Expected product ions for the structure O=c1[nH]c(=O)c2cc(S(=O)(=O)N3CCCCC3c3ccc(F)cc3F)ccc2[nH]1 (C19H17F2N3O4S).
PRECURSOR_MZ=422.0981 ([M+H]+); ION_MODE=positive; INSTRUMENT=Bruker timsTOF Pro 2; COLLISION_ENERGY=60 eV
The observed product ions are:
    78.034 ... 5
    90.034 ... 4
    105.045 ... 16
    106.029 ... 78
    127.036 ... 47 (C7H5F2+)
    133.040 ... 27
    134.024 ... 35
    141.052 ... 2 (C8H7F2+)
    151.035 ... 2 (C9H5F2+)
    153.051 ... 13 (C9H7F2+)
    161.035 ... 100 (C8H5N2O2+)
    177.030 ... 10
CCS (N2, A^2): 183.6
